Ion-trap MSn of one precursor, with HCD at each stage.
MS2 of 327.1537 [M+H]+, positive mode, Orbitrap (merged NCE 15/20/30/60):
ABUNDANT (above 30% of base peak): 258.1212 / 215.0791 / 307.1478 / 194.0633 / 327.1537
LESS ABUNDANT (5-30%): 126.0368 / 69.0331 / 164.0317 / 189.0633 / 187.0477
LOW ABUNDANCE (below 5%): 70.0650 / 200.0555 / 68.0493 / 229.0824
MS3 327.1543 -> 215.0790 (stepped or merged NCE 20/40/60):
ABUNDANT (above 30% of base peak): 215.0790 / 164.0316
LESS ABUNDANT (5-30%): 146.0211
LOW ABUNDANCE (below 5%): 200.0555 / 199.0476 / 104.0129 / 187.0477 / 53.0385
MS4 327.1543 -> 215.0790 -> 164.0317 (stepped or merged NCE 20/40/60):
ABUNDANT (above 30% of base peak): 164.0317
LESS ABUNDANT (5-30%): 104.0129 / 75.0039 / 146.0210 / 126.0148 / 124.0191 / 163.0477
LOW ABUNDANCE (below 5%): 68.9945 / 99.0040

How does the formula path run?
C14H18F3N6+ -(C4H8N4)-> C10H10F3N2+ -(CH6FN)-> C9H4F2N+
formula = C14H17F3N6
smiles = FC(F)(F)c1ccc(N2CCN(CCn3ccnn3)CC2)nc1
name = 1-[2-(1H-1,2,3-triazol-1-yl)ethyl]-4-[5-(trifluoromethyl)pyridin-2-yl]piperazine
